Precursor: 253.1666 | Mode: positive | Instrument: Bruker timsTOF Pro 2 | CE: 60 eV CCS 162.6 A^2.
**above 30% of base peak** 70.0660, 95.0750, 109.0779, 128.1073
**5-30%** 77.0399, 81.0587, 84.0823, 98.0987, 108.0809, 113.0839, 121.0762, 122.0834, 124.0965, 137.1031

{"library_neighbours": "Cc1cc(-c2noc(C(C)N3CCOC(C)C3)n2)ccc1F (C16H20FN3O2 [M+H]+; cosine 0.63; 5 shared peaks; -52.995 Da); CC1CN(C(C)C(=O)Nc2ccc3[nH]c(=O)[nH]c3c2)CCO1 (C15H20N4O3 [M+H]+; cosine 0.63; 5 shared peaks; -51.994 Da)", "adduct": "[M+H]+", "candidate_formulas": "C9H21FN4O3 (-1.8 ppm), C12H20N4O2 (+2.8 ppm), C10H25N2O3P (-3.8 ppm), C7H21ClN8 (+6.2 ppm), C11H24O6 (+8.1 ppm); 6 CHNOPSFCl formulas within 10 ppm", "formula": "C12H20N4O2", "groups": "tertiary amine; morpholine", "smiles": "n1nc(CN2CC(C)OC(C)C2)cn1C1COC1"}
